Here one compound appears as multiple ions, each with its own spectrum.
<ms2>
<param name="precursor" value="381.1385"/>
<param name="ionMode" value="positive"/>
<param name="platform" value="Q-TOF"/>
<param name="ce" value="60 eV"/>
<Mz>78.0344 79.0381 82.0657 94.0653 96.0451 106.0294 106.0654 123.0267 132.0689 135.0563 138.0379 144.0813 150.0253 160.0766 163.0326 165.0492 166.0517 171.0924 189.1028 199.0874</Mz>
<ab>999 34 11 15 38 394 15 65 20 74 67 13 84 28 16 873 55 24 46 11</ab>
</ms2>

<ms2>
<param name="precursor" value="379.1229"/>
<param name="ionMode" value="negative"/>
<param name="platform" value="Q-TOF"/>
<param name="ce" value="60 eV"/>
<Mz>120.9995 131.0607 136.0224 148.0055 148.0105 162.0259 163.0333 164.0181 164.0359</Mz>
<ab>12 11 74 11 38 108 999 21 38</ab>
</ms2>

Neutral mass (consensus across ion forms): 380.1312 from 381.1385 as [M+H]+, 380.1302 from 379.1229 as [M-H]-
1. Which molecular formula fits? C20H20N4O2S
2. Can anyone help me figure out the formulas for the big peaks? from the [M-H]- precursor, 163.0333 C8H7N2S-, 162.0259 C8H6N2S-, 148.0105 C7H4N2S-, 136.0224 C7H6NS-
3. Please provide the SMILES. Cc1cccc2sc(NC(=O)C3CCN(C(=O)c4ccccn4)CC3)nc12
